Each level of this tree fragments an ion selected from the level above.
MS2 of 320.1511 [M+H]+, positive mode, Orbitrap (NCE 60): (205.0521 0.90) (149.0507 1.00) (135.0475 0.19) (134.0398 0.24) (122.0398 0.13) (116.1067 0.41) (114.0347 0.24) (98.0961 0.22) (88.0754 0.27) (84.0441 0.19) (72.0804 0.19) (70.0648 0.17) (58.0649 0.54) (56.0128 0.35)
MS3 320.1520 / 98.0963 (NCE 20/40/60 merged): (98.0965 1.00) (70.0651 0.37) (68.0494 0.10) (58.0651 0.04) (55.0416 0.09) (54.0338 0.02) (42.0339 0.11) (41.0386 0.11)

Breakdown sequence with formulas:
C15H19FN5O2+, minus C9H7FN4O2 gives C6H12N+
Q: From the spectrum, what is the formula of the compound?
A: C15H18FN5O2
Q: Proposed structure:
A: CC1COCCCN1C(=O)Nc1ccn(-c2ncccc2F)n1
